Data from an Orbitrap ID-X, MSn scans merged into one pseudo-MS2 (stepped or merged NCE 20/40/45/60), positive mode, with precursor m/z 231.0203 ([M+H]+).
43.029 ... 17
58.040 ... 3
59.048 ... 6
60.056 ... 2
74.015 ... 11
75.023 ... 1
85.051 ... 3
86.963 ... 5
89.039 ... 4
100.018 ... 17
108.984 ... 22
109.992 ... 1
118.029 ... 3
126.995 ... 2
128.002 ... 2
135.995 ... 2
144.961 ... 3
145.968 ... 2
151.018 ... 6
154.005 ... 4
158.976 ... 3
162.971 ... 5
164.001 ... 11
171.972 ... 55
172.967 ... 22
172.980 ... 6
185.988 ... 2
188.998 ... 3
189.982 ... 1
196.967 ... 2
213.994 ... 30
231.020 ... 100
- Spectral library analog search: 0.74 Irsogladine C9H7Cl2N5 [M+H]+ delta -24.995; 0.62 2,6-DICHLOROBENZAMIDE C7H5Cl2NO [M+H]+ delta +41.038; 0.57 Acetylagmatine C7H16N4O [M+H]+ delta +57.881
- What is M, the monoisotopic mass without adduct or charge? 230.0126
- Predicted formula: C8H8Cl2N4
- Fragment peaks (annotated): 213.994 C8H6Cl2N3+; 171.972 C7H4Cl2N+; 108.984 C6H2Cl+; 100.018 C7H2N+; 43.029 CH3N2+
- What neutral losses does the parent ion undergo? H3N (ammonia) to 213.994
- Molecular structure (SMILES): NC(N)=NN=Cc1cccc(Cl)c1Cl
